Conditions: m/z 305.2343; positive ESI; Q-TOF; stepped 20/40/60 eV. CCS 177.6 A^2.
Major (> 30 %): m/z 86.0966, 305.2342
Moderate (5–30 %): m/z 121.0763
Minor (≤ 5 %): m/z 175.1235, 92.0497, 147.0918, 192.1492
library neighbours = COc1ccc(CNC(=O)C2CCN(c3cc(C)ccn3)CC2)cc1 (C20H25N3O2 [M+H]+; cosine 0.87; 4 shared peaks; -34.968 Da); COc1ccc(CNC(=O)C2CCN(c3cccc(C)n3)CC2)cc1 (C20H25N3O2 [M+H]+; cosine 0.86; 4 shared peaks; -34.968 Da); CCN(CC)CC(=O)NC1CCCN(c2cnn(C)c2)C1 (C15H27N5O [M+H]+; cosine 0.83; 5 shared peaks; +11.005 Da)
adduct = [M+H]+
neutral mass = 304.2263
formula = C17H28N4O
fragments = 175.1235 C11H15N2+; 121.0763 C7H9N2+; 92.0497 C6H6N+; 86.0966 C5H12N+
smiles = C(=O)(CN(CC)CC)NC1CCN(c2ccc(C)cn2)CC1
name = 2-(diethylamino)-N-[1-(5-methylpyridin-2-yl)piperidin-4-yl]acetamide
